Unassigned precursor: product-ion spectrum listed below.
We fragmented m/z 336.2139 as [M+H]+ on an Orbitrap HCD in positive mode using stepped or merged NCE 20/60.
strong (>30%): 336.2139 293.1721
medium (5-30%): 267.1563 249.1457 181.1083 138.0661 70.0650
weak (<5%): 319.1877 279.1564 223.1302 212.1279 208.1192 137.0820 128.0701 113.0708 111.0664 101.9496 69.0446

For [M+H]+ the neutral molecule weighs 336.2139 - 1.0073 = 335.2066.
The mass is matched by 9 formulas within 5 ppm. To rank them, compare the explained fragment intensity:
C15H25N7O2 -1.0 ppm, 98%
C15H33N3OS2 +0.4 ppm, 86%
C17H28F3NO2 -1.8 ppm, 76%
Fragment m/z 137.0820 (C6H9N4+) is derivable from C15H25N7O2 only; C15H33N3OS2 lacks the atoms for it.
On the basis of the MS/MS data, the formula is C15H25N7O2 (-1.0 ppm; 7 rings and double bonds).
Can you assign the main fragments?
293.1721 C13H21N6O2+, loss of C2H5N
267.1563 C11H19N6O2+, loss of C4H7N
249.1457 C11H17N6O+, loss of morpholine (C4H9NO)
223.1302 C9H15N6O+, loss of C6H11NO
70.0650 C4H8N+, loss of C11H18N6O2
In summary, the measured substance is C1CN(c2nc(N3CCOCC3)nc(N3CCOCC3)n2)CCN1, of composition C15H25N7O2.
